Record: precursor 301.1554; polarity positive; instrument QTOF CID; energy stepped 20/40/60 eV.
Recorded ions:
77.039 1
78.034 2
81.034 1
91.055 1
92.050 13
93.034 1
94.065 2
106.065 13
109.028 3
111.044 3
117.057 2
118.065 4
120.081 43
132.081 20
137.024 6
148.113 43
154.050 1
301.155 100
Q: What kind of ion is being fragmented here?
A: [M+H]+
Q: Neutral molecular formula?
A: C17H20N2O3
Q: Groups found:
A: amide; phenol; benzene ring; pyridine
Q: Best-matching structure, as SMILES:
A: CC(C)C(CNC(=O)c1cc(O)cc(O)c1)c1cccnc1
